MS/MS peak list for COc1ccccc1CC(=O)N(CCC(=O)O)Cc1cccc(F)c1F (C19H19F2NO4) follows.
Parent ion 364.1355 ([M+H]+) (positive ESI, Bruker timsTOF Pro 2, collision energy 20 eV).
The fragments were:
BEGIN PEAKS
364.136	14
346.124	5
216.084	100
198.073	4
156.062	12
121.065	48
91.054	2
END PEAKS
Collision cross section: 178.9
